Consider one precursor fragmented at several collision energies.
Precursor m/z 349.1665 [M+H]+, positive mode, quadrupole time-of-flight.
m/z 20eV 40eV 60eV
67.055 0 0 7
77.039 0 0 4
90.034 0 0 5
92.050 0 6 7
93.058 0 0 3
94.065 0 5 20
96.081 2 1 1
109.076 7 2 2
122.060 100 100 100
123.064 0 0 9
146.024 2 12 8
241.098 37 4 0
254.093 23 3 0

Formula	C20H20N4O2
Smiles	Cc1ccc(C(=O)Nc2ccccc2C(=O)NCc2cccnc2)n1C
Name	1,5-dimethyl-N-(2-{[(pyridin-3-yl)methyl]carbamoyl}phenyl)-1H-pyrrole-2-carboxamide
